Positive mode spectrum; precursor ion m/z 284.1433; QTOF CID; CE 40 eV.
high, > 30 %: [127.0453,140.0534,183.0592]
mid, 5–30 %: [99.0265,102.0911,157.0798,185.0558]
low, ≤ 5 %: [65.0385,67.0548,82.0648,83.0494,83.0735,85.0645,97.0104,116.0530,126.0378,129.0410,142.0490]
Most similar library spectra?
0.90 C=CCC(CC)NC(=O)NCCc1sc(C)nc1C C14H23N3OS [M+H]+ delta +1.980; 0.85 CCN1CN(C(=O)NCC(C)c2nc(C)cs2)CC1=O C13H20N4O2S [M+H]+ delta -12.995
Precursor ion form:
[M+H]+
Possible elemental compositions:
C10H22FN3O3S (-2.0 ppm), C13H21N3O2S (+2.0 ppm), C18H18FNO (-4.3 ppm), C8H22ClN7S (+5.1 ppm), C15H22ClNO2 (+7.5 ppm); 20 CHNOPSFCl formulas within 10 ppm
What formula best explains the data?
C13H21N3O2S
Annotate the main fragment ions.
183.0592 C8H11N2OS+; 157.0798 C7H13N2S+; 140.0534 C7H10NS+; 127.0453 C6H9NS+; 102.0911 C5H12NO+
Structural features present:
urea; thiazole
Canonical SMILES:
Cc1nc(C)c(CCNC(=O)NCC2CCOC2)s1
